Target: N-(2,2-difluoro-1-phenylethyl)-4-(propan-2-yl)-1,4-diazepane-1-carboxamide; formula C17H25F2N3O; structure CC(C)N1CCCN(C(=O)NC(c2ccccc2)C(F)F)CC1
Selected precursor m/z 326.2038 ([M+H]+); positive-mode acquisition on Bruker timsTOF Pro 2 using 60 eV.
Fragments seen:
strong (>30%): 91.0545 [C7H7+] 99.0553 [C4H7N2O+] 101.1075 [C5H13N2+] 143.1545 [C8H19N2+]
medium (5-30%): 72.0809 [C4H10N+] 73.0763 [C3H9N2+] 84.0809 [C5H10N+] 86.0961 [C5H12N+] 99.0919 [C5H11N2+] 100.1121 [C6H14N+] 115.1234 [C6H15N2+] 140.1064 [C8H14NO+] 141.0513 [C8H7F2+] 141.1037 [C7H13N2O+] 141.1393 [C8H17N2+]
CCS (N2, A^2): 175.0
